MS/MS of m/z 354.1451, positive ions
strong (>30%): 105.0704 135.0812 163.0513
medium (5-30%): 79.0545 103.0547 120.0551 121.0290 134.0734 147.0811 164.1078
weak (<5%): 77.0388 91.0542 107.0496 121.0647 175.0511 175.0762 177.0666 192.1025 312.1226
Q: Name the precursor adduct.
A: [M+H]+
Q: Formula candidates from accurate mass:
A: C19H19N3O4 (+0.8 ppm), C14H22F3N3O2S (-1.9 ppm), C20H15N7 (-3.0 ppm), C17H24FN3S2 (-4.9 ppm), C14H25FNO6P (-7.2 ppm); 67 CHNOPSFCl formulas within 10 ppm
Q: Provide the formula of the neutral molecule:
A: C19H19N3O4
Q: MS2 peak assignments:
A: 163.0513 C8H7N2O2+, 135.0812 C9H11O+, 105.0704 C8H9+
Q: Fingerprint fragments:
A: 91.0542 = benzyl/tropylium; 77.0388 = phenyl
Q: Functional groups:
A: amide; methoxy; benzene ring
Q: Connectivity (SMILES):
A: COc1ccc(CCNC(=O)COc2ccc(-c3nnco3)cc2)cc1
Q: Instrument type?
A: Bruker timsTOF Pro 2
Q: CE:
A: 40 eV
Q: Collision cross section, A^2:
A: 172.0
